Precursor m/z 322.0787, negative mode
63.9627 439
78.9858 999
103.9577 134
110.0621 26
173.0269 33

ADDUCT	[M-H]-
FORMULA	C12H21NO5S2
SMILES	CS(=O)(=O)C1CCN(C(=O)CS(=O)(=O)C2CCCC2)C1
INSTRUMENT	Bruker timsTOF Pro 2
COLLISION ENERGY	60 eV
CCS	172.6
